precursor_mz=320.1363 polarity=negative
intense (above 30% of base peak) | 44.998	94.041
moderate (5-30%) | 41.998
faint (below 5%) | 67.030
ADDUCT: [M+HCOO]-
FORMULA: C13H17N5O2
FRAGMENTS: 94.041 C4H4N3-
RDBE: 8
SMILES: Cc1noc(C2CC(O)C(CNc3cnccn3)C2)n1
INSTRUMENT: Orbitrap ID-X
COLLISION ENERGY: NCE 60%
